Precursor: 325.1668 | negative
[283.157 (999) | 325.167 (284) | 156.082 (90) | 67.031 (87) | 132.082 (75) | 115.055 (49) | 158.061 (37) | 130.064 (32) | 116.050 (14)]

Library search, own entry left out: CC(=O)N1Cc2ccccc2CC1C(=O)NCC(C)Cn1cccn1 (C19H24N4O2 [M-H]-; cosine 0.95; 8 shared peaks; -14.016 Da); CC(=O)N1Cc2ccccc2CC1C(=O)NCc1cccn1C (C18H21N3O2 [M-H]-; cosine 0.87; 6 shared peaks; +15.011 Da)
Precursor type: [M-H]-
Elemental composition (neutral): C18H22N4O2
MS2 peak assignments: 283.157 C16H19N4O-; 156.082 C11H10N-; 67.031 C3H3N2-
Elucidated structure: CC(=O)N1Cc2ccccc2CC1C(=O)NCCCn1cccn1
Name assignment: (3S)-2-acetyl-N-[3-(1H-pyrazol-1-yl)propyl]-1,2,3,4-tetrahydroisoquinoline-3-carboxamide
Instrument: Bruker timsTOF Pro 2
Energy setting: 20/40/60 eV combined
CCS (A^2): 177.8
